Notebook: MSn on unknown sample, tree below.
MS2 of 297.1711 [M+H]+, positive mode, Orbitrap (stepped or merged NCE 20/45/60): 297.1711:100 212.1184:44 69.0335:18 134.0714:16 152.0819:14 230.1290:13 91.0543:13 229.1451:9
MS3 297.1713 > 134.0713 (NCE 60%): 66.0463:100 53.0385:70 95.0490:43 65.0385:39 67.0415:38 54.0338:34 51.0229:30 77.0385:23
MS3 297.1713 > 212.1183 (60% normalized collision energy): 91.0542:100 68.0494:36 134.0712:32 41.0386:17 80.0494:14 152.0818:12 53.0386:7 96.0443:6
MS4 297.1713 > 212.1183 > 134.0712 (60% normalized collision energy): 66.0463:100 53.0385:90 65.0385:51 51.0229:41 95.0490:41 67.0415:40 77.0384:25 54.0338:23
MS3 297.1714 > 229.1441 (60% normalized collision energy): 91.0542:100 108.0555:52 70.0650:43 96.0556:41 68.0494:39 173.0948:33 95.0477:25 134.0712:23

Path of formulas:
C17H21N4O+ -(C10H13NO)-> C7H8N3+
C17H21N4O+ -(C4H7NO)-> C13H14N3+ -(C6H6)-> C7H8N3+
C17H21N4O+ -(C4H4O)-> C13H17N4+
formula	C17H20N4O
smiles	O=C(NC1CCc2nnc(Cc3ccccc3)n2C1)C1CC1
